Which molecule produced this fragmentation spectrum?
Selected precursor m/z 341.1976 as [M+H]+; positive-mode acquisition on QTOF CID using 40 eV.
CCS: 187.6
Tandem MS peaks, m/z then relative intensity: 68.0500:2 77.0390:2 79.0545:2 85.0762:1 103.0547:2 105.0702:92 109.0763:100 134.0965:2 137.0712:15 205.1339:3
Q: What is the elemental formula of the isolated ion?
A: C19H25N4O2+
Q: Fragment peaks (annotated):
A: 205.1339 C12H17N2O+, 137.0712 C7H9N2O+, 109.0763 C6H9N2+, 105.0702 C8H9+
Q: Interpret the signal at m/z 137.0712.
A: C7H9N2O+
Q: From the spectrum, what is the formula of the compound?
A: C19H24N4O2
Q: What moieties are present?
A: amide; lactam; benzene ring; pyrazole
Q: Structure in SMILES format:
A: Cc1ccc(CN2CCC(NC(=O)Cc3c(C)n[nH]c3C)C2=O)cc1
